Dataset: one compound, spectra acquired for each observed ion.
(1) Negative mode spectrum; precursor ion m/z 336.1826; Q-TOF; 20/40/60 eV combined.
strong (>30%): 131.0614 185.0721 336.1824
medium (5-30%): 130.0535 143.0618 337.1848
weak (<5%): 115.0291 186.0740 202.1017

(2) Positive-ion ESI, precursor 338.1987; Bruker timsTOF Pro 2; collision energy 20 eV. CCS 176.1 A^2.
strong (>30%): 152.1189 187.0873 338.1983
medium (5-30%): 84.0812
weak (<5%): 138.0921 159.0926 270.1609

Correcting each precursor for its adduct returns 337.1899 from 336.1826 as [M-H]-; 337.1914 from 338.1987 as [M+H]+.
formula	C19H23N5O
fragments	from the [M+H]+ precursor, 270.1609 C16H20N3O+, 187.0873 C11H11N2O+, 152.1189 C8H14N3+, 138.0921 C8H12NO+, 84.0812 C5H10N+
smiles	C1(Cn2cccn2)CCCN1C(=O)CCCc1nc2ccccc2[nH]1
